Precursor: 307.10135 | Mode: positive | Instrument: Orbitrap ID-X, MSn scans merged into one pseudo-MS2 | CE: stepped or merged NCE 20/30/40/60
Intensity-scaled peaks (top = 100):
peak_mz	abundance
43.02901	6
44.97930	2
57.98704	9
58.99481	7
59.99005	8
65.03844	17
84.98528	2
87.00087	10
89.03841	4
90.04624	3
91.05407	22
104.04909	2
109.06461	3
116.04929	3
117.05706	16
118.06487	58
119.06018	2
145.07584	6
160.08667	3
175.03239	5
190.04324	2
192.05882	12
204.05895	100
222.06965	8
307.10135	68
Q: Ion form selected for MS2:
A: [M+H]+
Q: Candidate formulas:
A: C11H13F3N4O3 (+0.3 ppm), C17H14N4S (+0.5 ppm), C15H16FN2O2P (+2.4 ppm), C10H20F2O6S (-2.6 ppm), C7H20FN4O4PS (+4.5 ppm); 26 CHNOPSFCl formulas within 5 ppm
Q: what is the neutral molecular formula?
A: C17H14N4S
Q: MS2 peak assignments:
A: 204.05895 C10H10N3S+; 118.06487 C8H8N+; 91.05407 C7H7+
Q: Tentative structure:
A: Cc1cccc(-c2nc3n(n2)N=C(c2ccccc2)CS3)c1
Q: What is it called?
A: 2-(3-methylphenyl)-6-phenyl-7H-[1,2,4]triazolo[5,1-b][1,3,4]thiadiazine
